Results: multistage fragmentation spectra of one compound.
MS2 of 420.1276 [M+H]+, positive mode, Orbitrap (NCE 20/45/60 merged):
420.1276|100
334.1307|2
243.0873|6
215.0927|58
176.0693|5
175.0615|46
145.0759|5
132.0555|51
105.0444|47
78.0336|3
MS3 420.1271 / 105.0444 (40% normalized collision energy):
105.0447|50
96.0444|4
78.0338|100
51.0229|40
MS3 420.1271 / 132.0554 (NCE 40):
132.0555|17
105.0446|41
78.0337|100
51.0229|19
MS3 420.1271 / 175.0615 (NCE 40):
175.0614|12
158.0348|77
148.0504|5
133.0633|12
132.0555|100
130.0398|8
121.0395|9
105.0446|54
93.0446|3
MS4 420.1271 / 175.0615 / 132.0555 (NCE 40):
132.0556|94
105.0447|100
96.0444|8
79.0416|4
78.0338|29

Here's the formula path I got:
C19H17F3N5O3+, minus C12H11F3N2O3 gives C7H6N3+
C19H17F3N5O3+, minus C11H10F3NO2 gives C8H7N4O+, minus CHNO gives C7H6N3+
1. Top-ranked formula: C19H16F3N5O3
2. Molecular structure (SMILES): O=C(Cn1nc(-c2cccnc2)n(C2CC2)c1=O)Nc1ccc(OC(F)(F)F)cc1
